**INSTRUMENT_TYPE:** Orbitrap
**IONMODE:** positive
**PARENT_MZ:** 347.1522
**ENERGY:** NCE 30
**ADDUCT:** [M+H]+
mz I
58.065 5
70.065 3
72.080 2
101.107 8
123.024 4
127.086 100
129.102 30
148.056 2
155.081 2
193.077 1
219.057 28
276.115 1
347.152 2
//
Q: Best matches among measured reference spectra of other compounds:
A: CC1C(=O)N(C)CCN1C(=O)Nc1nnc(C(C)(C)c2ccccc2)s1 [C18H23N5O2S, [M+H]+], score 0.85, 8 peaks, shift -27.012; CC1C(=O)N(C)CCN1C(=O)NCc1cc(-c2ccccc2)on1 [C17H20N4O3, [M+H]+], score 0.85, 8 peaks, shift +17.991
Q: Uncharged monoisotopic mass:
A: 346.1441
Q: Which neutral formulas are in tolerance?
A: C18H23N2O3P (+0.9 ppm), C17H19FN4O3 (+2.3 ppm), C13H27FO7S (-3.6 ppm), C18H28Cl2O2 (-4.9 ppm); 35 CHNOPSFCl formulas within 5 ppm
Q: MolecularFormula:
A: C17H19FN4O3
Q: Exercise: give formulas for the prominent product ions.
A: 219.057 C11H8FN2O2+; 129.102 C6H13N2O+; 127.086 C6H11N2O+; 101.107 C5H13N2+; 58.065 C3H8N+
Q: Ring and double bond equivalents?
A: 10
Q: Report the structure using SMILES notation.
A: Cc1c(NC(=O)N2CC(=O)N(C)C(C)C2)noc1-c1ccccc1F
